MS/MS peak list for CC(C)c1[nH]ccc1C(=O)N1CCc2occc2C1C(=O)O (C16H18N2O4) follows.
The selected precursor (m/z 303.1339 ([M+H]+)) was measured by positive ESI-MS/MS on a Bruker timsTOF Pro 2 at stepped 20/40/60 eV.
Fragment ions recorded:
strong (>30%): 136.0761 [C8H10NO+]
medium (5-30%): 93.0578 [C6H7N+] 108.0817 [C7H10N+]
weak (<5%): 121.0510 134.0603 [C8H8NO+]
Ion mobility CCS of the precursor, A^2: 240.7
